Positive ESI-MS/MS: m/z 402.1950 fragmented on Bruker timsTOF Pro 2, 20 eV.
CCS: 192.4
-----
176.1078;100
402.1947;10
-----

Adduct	[M+H]+
Formula	C22H28ClN3O2
Smiles	CN(CCC(=O)NCc1ccccc1Cl)Cc1ccccc1N1CCOCC1
